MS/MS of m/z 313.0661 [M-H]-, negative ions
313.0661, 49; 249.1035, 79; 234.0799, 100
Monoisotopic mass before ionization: 314.0725. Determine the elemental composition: C16H14N2O3S. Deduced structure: c1cc(OC)cc2ccc(S(=O)(=O)Nc3ccccn3)cc12. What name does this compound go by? 6-methoxy-N-(2-pyridinyl)-2-naphthalenesulfonamide. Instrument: Orbitrap ID-X. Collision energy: NCE 30.
